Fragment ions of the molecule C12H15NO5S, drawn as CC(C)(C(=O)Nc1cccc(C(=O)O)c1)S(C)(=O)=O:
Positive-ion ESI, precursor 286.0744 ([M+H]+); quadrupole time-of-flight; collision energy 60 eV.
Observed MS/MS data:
strong (>30%): 118.0653 92.0502 [C6H6N+] 132.0813 [C9H10N+] 117.0584 178.0869 [C10H12NO2+] 115.0545 91.0548 77.0393 [C6H5+]
